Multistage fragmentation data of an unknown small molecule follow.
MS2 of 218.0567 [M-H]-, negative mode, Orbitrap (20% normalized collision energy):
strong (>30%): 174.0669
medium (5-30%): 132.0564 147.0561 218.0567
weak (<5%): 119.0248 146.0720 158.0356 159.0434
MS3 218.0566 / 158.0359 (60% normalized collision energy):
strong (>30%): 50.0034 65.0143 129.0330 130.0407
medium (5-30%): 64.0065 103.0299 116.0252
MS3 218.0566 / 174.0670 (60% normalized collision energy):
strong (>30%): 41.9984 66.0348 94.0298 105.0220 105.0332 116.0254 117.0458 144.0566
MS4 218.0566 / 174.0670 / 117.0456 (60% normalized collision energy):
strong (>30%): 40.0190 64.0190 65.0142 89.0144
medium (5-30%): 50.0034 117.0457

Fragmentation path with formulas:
C10H8N3O3-, minus C2H4O2 gives C8H4N3O-
C10H8N3O3-, minus CO2 gives C9H8N3O-, minus C2H3NO gives C7H5N2-
Predicted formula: C10H9N3O3. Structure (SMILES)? O=c1ccc(C(=O)O)cn1-c1cnn(C)c1.
